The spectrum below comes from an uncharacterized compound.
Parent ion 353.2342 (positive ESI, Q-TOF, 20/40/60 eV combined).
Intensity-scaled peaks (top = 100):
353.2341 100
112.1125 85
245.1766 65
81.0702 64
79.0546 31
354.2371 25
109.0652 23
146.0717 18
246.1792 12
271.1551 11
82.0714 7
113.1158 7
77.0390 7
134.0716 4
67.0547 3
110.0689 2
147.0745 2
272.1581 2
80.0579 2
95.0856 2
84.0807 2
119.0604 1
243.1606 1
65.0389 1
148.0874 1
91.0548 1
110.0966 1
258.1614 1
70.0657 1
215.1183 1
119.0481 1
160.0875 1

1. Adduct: [M+H]+
2. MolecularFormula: C21H28N4O
3. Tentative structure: CN(CCC1CCN(C(=O)C2CC2C2CC2)CC1)c1ccc(C#N)nc1
